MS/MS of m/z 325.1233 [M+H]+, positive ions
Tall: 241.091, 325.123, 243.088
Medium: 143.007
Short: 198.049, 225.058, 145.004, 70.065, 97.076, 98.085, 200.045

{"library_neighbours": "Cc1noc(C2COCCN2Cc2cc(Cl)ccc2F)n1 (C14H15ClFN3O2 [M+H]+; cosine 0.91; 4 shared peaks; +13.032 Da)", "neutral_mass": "324.1153", "formula": "C15H18ClFN4O", "groups": "tertiary amine, benzene ring, piperazine, aryl fluoride, aryl chloride", "smiles": "Cc1nc(CN2CCN(Cc3ccc(F)cc3Cl)CC2)no1", "instrument": "Bruker timsTOF Pro 2", "collision_energy": "20 eV", "ccs": "173.6"}
